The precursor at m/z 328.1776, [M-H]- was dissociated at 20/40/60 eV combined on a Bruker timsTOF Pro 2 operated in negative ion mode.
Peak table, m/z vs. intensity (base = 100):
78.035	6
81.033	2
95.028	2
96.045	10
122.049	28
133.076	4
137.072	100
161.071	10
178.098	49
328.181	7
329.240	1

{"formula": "C17H23N5O2", "smiles": "CCC(NC(=O)N1CCCC(c2nc(C)no2)C1)c1ccncc1", "name": "3-(3-methyl-1,2,4-oxadiazol-5-yl)-N-[1-(pyridin-4-yl)propyl]piperidine-1-carboxamide"}
